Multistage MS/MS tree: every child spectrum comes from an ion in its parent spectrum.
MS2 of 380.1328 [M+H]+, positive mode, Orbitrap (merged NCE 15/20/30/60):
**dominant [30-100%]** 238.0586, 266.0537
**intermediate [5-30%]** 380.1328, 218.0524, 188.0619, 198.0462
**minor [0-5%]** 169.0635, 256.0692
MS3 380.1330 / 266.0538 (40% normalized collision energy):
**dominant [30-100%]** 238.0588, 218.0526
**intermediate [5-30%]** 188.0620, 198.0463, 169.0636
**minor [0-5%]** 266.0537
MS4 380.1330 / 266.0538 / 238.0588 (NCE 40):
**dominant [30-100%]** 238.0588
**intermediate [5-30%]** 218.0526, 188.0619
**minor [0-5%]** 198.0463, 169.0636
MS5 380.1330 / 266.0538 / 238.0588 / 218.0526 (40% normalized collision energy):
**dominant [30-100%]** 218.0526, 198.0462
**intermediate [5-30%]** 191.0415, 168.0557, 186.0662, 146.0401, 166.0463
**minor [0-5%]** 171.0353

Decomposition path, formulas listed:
C17H17F3N5O2+, minus C5H10N2O gives C12H7F3N3O+, minus CO gives C11H7F3N3+, minus FH gives C11H6F2N3+
FORMULA: C17H16F3N5O2
SMILES: O=C1CC(CNC(=O)c2cccc(Nc3nccc(C(F)(F)F)n3)c2)CN1
